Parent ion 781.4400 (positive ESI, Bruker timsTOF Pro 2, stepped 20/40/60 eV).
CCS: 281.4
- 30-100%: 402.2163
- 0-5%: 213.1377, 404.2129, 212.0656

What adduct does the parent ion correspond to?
[2M+Na]+
Neutral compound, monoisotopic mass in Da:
379.2260
Elemental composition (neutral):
C23H29N3O2
What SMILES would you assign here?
CCCN(C(=O)CCNC(=O)Cc1ccccc1)C1CCCc2cccnc21
Exam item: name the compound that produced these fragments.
3-(2-phenylacetamido)-N-propyl-N-(5,6,7,8-tetrahydroquinolin-8-yl)propanamide
